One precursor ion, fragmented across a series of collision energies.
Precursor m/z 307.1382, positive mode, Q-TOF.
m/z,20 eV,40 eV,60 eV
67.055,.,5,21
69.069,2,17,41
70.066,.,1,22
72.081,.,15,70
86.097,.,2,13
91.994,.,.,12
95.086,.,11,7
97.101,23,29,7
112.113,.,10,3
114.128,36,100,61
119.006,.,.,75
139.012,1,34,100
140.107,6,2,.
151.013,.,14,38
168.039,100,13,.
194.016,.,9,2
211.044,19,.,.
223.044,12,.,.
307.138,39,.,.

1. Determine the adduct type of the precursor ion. [M+H]+
2. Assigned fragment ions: 223.044 C6H6F3N4O2+; 211.044 C5H6F3N4O2+; 168.039 C4H5F3N3O+; 151.013 C4H2F3N2O+; 114.128 C7H16N+; 112.113 C7H14N+; 97.101 C7H13+; 95.086 C7H11+
3. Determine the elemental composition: C12H17F3N4O2
4. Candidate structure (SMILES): n1c(C(F)(F)F)noc1CNC(=O)NCC1(CCC)CC1
